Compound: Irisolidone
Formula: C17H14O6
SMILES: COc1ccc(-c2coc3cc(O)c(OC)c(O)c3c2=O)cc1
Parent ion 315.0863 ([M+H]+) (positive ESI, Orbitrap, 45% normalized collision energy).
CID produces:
168.005,2 / 186.016,3 / 272.068,2 <C15H12O5+> / 285.039,9 <C15H9O6+>
299.055,10 <C16H11O6+> / 300.063,100 <C16H12O6+> / 315.086,8 <C17H15O6+>
